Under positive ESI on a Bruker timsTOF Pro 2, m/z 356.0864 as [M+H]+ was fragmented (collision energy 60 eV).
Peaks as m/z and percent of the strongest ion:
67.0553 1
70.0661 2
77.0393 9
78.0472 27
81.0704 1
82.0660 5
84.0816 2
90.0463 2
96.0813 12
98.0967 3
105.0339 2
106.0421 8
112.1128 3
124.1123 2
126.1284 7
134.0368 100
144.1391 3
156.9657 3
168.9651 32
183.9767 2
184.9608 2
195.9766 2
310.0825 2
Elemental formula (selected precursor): C16H23BrNO3+
Which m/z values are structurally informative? 77.0393 = phenyl
Predicted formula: C16H22BrNO3
Proposed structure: CCCC1(CO)CCN(C(C(=O)O)c2cccc(Br)c2)C1
